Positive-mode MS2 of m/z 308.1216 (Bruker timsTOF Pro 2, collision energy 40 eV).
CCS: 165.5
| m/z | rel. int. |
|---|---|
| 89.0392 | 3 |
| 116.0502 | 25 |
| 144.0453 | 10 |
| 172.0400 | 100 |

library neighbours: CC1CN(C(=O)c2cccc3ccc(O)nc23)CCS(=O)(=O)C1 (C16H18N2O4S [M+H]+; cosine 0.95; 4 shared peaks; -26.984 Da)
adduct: [M+H]+
formula: C15H15F2N3O2
groups: amide, secondary amine, benzene ring, pyridine, piperazine
smiles: O=C(c1cccc2ccc(O)nc12)N1CCNCC1C(F)F
